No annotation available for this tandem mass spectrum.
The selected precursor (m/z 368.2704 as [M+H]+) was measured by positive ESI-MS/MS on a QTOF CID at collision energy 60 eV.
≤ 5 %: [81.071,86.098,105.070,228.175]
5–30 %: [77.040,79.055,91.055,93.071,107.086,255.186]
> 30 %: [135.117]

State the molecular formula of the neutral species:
C23H33N3O
Canonical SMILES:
O=C(CNc1ccccc1NC12CC3CC(CC(C3)C1)C2)N1CCCCC1
